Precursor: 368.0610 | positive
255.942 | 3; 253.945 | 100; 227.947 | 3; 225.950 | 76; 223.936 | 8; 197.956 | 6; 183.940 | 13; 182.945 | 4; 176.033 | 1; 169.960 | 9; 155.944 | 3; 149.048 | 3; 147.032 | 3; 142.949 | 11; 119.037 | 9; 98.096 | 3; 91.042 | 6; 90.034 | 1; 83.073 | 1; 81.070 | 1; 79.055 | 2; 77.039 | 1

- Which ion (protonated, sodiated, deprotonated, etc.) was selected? [M+H]+
- Which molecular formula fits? C15H18BrN3O3
- Peak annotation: 253.945 C9H5BrNO3+, 225.950 C8H5BrNO2+, 183.940 C6H3BrNO+
- Determine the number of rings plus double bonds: 8
- Compound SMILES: CC1(C)NCCC1NC(=O)c1cc2c(cc1Br)NC(=O)CO2
- Instrument: Bruker timsTOF Pro 2
- Collision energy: 60 eV
- CCS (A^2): 178.6
